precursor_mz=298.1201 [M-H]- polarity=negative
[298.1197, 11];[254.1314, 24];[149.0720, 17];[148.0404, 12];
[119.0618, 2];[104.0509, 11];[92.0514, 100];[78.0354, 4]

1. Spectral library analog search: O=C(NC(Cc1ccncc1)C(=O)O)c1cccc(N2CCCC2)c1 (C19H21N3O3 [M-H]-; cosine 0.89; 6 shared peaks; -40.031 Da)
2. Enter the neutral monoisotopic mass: 299.1270
3. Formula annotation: C16H17N3O3
4. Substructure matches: carboxylic acid; amide; pyridine
5. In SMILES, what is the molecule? CCc1ccnc(C(=O)NC(Cc2ccncc2)C(=O)O)c1
6. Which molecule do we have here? 2-[(4-ethylpyridin-2-yl)formamido]-3-(pyridin-4-yl)propanoic acid
7. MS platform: Bruker timsTOF Pro 2
8. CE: stepped 20/40/60 eV
9. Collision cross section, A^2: 178.1
